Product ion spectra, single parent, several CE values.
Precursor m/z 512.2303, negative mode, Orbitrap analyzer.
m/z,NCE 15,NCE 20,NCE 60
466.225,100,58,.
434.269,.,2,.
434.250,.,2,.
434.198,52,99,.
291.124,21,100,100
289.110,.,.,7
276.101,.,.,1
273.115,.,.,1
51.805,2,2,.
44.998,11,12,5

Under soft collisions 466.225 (C28H28N5O2-) leads; under hard collisions 291.124 (C17H15N4O-) leads.
- which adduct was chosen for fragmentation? [M+HCOO]-
- Annotate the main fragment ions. 466.225 C28H28N5O2-; 434.198 C27H24N5O-; 291.124 C17H15N4O-
- Which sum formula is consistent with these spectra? C28H29N5O2
- Any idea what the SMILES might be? COc1nc2c(c(C)nn2-c2ccccc2)c(C)c1CCC(=O)NCCc1c[nH]c2ccccc12
- What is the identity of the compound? N-[2-(1H-INDOL-3-YL)ETHYL]-3-{6-METHOXY-3,4-DIMETHYL-1-PHENYL-1H-PYRAZOLO[3,4-B]PYRIDIN-5-YL}PROPANAMIDE
